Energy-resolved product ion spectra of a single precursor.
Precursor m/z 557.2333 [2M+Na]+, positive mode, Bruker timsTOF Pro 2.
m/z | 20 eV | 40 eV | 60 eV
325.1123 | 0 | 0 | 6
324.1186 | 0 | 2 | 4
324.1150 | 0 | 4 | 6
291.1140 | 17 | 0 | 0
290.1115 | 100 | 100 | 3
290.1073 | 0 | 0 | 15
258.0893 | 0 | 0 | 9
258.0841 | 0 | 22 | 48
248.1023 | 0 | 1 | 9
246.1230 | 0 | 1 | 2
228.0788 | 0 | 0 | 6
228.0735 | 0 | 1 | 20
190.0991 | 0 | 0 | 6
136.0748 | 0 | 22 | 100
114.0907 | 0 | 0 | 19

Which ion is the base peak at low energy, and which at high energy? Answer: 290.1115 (C12H17N3NaO4+) and 136.0748 (C8H10NO+), respectively.
Q: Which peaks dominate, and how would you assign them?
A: 290.1115 C12H17N3NaO4+; 258.0841 C11H13N3NaO3+; 136.0748 C8H10NO+; 114.0907 C6H12NO+
Q: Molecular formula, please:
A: C12H17N3O4
Q: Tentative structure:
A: COCC1(C(=O)O)CCCN1C(=O)c1cnn(C)c1
